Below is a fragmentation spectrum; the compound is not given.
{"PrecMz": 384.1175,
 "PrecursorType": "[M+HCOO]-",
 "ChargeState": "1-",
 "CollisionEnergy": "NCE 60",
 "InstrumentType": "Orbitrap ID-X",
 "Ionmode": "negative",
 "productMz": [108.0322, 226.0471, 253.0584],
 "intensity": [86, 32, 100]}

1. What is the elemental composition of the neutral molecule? C16H16F3N3O2
2. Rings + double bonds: 9
3. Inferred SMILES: CC(N)CC(=O)Nc1ccc(Oc2ccc(C(F)(F)F)cc2)nc1
